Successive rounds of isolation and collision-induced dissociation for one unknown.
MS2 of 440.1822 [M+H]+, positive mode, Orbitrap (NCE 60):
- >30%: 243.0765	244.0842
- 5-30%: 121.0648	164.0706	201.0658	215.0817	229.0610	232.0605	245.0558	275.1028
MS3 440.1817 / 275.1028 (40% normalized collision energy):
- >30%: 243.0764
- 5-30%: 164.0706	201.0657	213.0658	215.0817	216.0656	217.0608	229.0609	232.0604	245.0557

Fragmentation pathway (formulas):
C23H26N3O6+, minus C9H11NO2 gives C14H15N2O4+
1. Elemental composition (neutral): C23H25N3O6
2. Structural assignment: c1ccc(CNC(=O)Cn2nc(-c3cc(OC)c(OC)c(OC)c3)ccc2=O)cc1OC
